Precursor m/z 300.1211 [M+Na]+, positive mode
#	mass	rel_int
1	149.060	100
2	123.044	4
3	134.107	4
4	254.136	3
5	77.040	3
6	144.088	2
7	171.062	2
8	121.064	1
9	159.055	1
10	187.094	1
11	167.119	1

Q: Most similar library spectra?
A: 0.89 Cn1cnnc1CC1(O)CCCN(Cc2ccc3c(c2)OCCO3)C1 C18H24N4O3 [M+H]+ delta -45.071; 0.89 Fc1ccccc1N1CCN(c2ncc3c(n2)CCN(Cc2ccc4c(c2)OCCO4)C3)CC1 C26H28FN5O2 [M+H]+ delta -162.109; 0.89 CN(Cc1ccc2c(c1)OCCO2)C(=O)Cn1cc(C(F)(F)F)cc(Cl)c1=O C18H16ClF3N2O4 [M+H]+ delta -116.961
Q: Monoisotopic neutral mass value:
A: 277.1314
Q: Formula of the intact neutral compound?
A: C15H19NO4
Q: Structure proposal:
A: CN(Cc1ccc2c(c1)OCCO2)CC1(C(=O)O)CC1
Q: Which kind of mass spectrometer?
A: Bruker timsTOF Pro 2
Q: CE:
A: 40 eV
Q: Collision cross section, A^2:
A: 177.0
